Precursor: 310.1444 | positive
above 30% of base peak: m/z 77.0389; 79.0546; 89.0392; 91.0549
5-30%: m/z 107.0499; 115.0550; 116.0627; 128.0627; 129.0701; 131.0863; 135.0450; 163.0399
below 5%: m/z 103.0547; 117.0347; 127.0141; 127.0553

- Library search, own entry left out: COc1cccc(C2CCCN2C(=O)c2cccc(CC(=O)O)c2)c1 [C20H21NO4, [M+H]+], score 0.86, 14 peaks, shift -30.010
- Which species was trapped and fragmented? [M+H]+
- Which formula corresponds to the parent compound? C19H19NO3
- Unsaturation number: 11
- Putative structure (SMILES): CC1Cc2ccccc2CN1C(=O)c1cccc(CC(=O)O)c1
- Molecule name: 2-[3-(3-methyl-1,2,3,4-tetrahydroisoquinoline-2-carbonyl)phenyl]acetic acid
- Instrument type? Bruker timsTOF Pro 2
- Energy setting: 60 eV
- CCS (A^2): 174.3
